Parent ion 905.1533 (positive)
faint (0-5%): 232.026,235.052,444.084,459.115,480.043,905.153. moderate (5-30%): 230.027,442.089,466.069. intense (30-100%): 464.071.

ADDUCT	[2M+Na]+
FORMULA	C21H19N3O4S2
PRECURSOR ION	C42H38N6NaO8S4+
RDBE	14
SMILES	c1(S(=O)(=O)NC)ccc2c(c1)N(C(=O)c1ccccc1NC(=O)c1cccs1)CC2
NAME	N-{2-[6-(methylsulfamoyl)-2,3-dihydro-1H-indole-1-carbonyl]phenyl}thiophene-2-carboxamide
INSTRUMENT	Bruker timsTOF Pro 2
COLLISION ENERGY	stepped 20/40/60 eV
CCS	268.7
